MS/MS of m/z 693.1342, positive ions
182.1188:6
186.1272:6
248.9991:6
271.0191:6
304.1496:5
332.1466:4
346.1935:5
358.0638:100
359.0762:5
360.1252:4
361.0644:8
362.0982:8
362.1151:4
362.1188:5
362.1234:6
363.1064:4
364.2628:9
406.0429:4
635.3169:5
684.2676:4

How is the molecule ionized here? [2M+Na]+. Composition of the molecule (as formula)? C18H13N3O2S. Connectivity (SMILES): c1ccc2cccc(NC(=O)c3ccc4c(c3)NC(=O)CS4)c2n1. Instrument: Bruker timsTOF Pro 2. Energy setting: stepped 20/40/60 eV. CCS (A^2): 253.1.
